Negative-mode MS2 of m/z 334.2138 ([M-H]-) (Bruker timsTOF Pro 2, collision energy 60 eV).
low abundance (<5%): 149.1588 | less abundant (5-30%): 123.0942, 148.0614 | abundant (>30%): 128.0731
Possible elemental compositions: C18H29N3O3 (+0.6 ppm), C13H30ClN7O (+3.1 ppm), C11H26FN9O2 (+5.2 ppm); 16 CHNOPSFCl formulas within 10 ppm. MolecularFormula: C18H29N3O3. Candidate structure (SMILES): Cc1nn(CC(C)C)c(C)c1CCC(=O)N1CCCC(C(=O)O)C1.
